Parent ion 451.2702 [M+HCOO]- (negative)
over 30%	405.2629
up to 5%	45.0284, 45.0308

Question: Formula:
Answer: C24H38O5
Question: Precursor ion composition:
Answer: C25H39O7-
Question: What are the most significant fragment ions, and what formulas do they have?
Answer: 405.2629 C24H37O5-
Question: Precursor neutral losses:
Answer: CH2O2 (formic acid from the adduct) to 405.2629
Question: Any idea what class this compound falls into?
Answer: Lipids and lipid-like molecules > Steroids and steroid derivatives > Bile acids, alcohols and derivatives
Question: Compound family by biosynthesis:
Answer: Terpenoids; Steroids
Question: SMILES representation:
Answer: CC(CCC(=O)O)C1CCC2C3C(O)CC4CC(=O)CCC4(C)C3CC(O)C12C
Question: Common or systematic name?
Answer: 7 alpha,12alpha-Dihydroxy-3-ketocholanic acid
Question: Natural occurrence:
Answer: Pimelobacter simplex
Question: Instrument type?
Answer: Orbitrap ID-X
Question: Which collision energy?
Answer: NCE 20
